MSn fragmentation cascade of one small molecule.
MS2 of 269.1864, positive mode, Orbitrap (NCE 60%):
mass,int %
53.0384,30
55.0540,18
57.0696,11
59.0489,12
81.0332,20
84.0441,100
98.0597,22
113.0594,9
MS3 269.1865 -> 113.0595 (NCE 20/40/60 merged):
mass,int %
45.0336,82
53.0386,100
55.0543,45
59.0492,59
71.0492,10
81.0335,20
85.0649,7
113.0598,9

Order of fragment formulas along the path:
C14H25N2O3+ -(C8H16N2O)-> C6H9O2+
The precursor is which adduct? [M+H]+
Q: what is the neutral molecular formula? C14H24N2O3
Structural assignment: COCC1(C(=O)NC2CC(=O)N(C(C)(C)C)C2)CC1
